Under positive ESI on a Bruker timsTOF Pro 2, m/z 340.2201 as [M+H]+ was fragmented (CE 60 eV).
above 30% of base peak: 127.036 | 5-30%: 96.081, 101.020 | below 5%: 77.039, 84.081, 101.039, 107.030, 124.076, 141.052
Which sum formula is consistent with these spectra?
C18H27F2N3O
Structure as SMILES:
CNC(=O)CN1CCC(NC(c2ccc(F)c(F)c2)C(C)C)CC1
